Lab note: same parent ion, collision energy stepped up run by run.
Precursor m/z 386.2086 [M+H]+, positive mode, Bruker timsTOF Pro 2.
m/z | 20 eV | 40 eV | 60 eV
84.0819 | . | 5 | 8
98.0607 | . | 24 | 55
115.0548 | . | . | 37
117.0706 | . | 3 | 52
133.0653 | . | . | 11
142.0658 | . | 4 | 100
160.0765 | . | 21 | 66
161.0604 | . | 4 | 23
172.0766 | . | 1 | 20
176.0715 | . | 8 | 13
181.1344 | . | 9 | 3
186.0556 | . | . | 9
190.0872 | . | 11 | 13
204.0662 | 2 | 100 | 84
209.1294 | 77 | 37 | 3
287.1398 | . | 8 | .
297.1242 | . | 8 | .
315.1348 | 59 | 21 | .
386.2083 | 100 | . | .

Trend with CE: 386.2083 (C21H28N3O4+) dominant early, 142.0658 (C10H8N+) dominant late.
Question: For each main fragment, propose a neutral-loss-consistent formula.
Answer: 315.1348 C17H19N2O4+; 209.1294 C11H17N2O2+; 204.0662 C11H10NO3+; 190.0872 C11H12NO2+; 176.0715 C10H10NO2+; 172.0766 C11H10NO+; 161.0604 C10H9O2+; 160.0765 C10H10NO+
Question: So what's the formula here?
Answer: C21H27N3O4
Question: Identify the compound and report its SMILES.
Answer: O=C(O)c1cccc2c1CN(C(=O)C1CCCN(C(=O)N3CCCC3)C1)CC2
